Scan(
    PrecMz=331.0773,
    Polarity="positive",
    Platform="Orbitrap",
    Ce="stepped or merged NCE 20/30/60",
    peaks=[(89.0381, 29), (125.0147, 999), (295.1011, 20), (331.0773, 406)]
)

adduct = [M+H]+
neutral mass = 330.0706
candidate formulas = C12H14N2O9 (+0.3 ppm), C14H11FN6OS (+0.3 ppm), C16H15ClN4S (-1.7 ppm), C13H21ClF2OS2 (+3.0 ppm), C17H10N6S (+3.8 ppm); 44 CHNOPSFCl formulas within 5 ppm
formula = C16H15ClN4S
fragments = 125.0147 C7H6Cl+
smiles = Cc1cc(C)n(-c2nccnc2SCc2ccc(Cl)cc2)n1
